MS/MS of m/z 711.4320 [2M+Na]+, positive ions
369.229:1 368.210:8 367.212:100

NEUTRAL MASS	344.2212
FORMULA	C19H28N4O2
FRAGMENTS	367.212 C19H28N4NaO2+
INSTRUMENT	Bruker timsTOF Pro 2
COLLISION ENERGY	20 eV
CCS	273.2
